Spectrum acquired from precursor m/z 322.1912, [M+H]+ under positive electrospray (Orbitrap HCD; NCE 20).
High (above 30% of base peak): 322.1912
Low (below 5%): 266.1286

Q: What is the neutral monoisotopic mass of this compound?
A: 321.1841
Q: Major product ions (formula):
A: 266.1286 C16H16N3O+
Q: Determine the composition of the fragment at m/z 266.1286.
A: C16H16N3O+
Q: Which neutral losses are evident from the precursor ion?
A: C4H8 (butene) to 266.1286
Q: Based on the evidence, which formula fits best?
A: C20H23N3O
Q: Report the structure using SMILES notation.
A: CC(C)(C)NC(=O)CCc1ccc2nc(-c3ccccc3)[nH]c2c1
